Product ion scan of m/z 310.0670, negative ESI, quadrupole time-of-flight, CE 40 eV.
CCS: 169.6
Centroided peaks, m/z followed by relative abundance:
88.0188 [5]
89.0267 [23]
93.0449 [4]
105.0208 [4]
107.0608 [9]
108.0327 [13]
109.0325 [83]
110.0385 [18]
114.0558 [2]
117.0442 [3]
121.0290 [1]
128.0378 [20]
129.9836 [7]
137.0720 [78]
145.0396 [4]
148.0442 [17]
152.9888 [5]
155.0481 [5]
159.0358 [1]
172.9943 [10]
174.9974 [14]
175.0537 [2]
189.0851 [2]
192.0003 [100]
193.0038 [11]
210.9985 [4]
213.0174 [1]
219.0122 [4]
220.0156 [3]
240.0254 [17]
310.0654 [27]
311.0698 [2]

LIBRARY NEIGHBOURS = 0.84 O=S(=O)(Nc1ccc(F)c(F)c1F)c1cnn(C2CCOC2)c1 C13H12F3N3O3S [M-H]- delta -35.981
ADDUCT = [M-H]-
FORMULA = C13H14FN3O3S
FRAGMENTS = 240.0254 C9H7FN3O2S-; 137.0720 C7H9N2O-; 89.0267 C6H3N-
RDBE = 8
SMILES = O=S(=O)(Nc1ccccc1F)c1cnn(C2CCOC2)c1
